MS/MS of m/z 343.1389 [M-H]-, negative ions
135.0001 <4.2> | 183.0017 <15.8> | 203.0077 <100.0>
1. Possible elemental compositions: C15H19F3N4O2 (+0.5 ppm), C12H21ClN8O2 (-4.1 ppm), C8H16F4N10O (+5.0 ppm), C13H25FO9 (-6.1 ppm), C14H21FN4O5 (-9.9 ppm); 63 CHNOPSFCl formulas within 10 ppm
2. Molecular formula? C15H19F3N4O2
3. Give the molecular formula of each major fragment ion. 203.0077 C7H2F3N2O2-, 183.0017 C7HF2N2O2-
4. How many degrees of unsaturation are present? 7
5. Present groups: tertiary amine; urea; pyridine; piperidine; trifluoromethyl
6. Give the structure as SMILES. N(C(=O)N1CCC12CCN(C)CC2)c1cc(C(F)(F)F)c[nH]c1=O
7. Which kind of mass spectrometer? Bruker timsTOF Pro 2
8. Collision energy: 20/40/60 eV combined
9. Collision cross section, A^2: 181.7
